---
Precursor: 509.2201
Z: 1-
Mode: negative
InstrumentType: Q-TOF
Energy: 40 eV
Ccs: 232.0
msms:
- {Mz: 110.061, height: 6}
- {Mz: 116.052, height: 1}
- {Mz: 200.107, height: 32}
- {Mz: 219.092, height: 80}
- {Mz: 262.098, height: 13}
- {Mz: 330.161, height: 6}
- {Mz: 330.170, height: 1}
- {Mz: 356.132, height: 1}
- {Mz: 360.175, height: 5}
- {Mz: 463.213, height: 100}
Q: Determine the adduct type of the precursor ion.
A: [M+HCOO]-
Q: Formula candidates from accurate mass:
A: C29H28N4O2 (+1.4 ppm), C18H31ClF2N8O2 (-1.6 ppm), C20H34ClF5N2O2 (-2.2 ppm), C20H35Cl2FN6O (-3.1 ppm); 194 CHNOPSFCl formulas within 10 ppm
Q: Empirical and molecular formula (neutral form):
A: C29H28N4O2
Q: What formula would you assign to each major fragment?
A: 463.213 C29H27N4O2-, 330.161 C21H20N3O-, 262.098 C16H12N3O-, 219.092 C15H11N2-, 200.107 C13H14NO-, 110.061 C6H8NO-
Q: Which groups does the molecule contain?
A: amide; benzene ring; piperidine; pyrazole
Q: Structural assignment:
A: O=C(NCc1ccccc1)C1CCN(C(=O)c2cn(-c3ccccc3)nc2-c2ccccc2)CC1
